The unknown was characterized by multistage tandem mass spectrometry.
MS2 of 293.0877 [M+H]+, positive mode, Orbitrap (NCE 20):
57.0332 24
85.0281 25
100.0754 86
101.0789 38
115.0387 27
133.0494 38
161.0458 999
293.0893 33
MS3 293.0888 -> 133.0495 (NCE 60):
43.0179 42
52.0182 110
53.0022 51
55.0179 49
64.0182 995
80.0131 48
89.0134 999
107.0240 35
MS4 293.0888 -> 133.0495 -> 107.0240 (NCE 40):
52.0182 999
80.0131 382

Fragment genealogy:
C12H13N4O5+ -(C7H4N4O)-> C5H9O4+
1. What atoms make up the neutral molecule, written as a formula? C12H12N4O5
2. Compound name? Jaspamycin
3. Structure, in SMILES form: N#Cc1cn(C2OC(CO)C(O)C2O)c2nc[nH]c(=O)c12
